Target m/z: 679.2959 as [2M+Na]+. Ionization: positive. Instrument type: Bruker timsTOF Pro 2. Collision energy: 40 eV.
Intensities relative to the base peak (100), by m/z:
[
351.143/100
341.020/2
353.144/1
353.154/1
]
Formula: C17H20N4O3
